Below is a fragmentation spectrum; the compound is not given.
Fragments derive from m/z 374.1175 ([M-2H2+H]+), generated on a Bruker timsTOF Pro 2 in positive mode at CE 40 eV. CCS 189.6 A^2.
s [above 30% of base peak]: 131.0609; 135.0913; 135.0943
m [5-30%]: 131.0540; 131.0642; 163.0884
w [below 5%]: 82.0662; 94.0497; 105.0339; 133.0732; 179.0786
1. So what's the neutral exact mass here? 377.1409
2. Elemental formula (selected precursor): C18H20N3O4S+
3. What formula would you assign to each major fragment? 135.0913 C8H11N2+; 131.0609 C8H7N2+
4. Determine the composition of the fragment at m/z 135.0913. C8H11N2+
5. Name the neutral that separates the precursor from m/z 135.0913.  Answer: C10H9NO4S
6. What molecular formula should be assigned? C18H23N3O4S
7. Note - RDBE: 9
8. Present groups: sulfonamide; benzene ring; imidazole
9. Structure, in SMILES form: CN(Cc1cn2c(n1)CCCC2)S(=O)(=O)c1ccc2c(c1)OCCCO2
10. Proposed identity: N-({5H,6H,7H,8H-imidazo[1,2-a]pyridin-2-yl}methyl)-N-methyl-3,4-dihydro-2H-1,5-benzodioxepine-7-sulfonamide
